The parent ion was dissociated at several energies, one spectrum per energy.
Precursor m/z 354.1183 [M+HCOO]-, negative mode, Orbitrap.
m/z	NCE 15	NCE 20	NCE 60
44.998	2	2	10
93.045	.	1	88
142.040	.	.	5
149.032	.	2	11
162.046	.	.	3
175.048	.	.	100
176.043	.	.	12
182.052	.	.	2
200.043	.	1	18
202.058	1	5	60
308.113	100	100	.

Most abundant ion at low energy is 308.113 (C14H13F3N5-); at high energy it is 175.048 (C7H6F3N2-).
{"fragments": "308.113 C14H13F3N5-, 202.058 C8H7F3N3-, 200.043 C8H5F3N3-, 176.043 C6H5F3N3-, 175.048 C7H6F3N2-, 149.032 C5H4F3N2-, 93.045 C5H5N2-", "formula": "C14H14F3N5", "smiles": "Cc1nc(NC2CN(c3ccccn3)C2)cc(C(F)(F)F)n1", "name": "2-methyl-N-[1-(pyridin-2-yl)azetidin-3-yl]-6-(trifluoromethyl)pyrimidin-4-amine"}
